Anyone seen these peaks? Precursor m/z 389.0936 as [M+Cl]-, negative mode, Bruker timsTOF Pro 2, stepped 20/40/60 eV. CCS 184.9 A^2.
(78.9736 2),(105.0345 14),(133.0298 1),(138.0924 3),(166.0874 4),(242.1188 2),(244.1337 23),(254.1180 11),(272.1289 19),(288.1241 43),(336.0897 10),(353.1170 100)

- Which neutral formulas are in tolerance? C18H19N4O2P (-1.0 ppm), C16H22N2O5S (-2.1 ppm), C12H15F5N6O (+4.1 ppm), C12H21F2N4O4P (-7.5 ppm); 90 CHNOPSFCl formulas within 10 ppm
- Molecular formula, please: C16H22N2O5S
- For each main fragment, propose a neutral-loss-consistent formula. 353.1170 C16H21N2O5S-, 272.1289 C16H18NO3-, 254.1180 C16H16NO2-, 244.1337 C15H18NO2-, 105.0345 C7H5O-
- Molecular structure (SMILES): O=S(N)(=O)Cc1cccc(C(=O)N2CCCCC2CCC(=O)O)c1
- Common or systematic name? 3-{1-[3-(sulfamoylmethyl)benzoyl]piperidin-2-yl}propanoic acid
